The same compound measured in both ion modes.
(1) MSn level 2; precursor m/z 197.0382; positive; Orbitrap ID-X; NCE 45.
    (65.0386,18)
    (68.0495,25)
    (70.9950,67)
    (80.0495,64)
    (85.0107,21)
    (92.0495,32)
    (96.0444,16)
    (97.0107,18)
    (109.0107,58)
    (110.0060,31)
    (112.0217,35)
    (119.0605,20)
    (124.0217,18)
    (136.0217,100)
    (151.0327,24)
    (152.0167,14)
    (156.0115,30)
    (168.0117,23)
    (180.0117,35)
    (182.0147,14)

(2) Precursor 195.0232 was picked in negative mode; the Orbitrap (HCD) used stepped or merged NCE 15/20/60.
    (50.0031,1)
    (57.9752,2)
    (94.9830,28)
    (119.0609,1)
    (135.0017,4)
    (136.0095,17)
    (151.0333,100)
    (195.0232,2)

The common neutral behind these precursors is 196.0309 from 197.0382 as [M+H]+; 196.0305 from 195.0232 as [M-H]-.
Q: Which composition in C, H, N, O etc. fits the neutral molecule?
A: C8H8N2O2S
Q: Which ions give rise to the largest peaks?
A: from the [M+H]+ precursor, 182.0147 C7H6N2O2S+; 180.0117 C8H6NO2S+; 151.0327 C7H7N2S+; 136.0217 C7H6NS+
Q: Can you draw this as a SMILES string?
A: Cc1nn(C)c2sc(C(=O)O)cc12
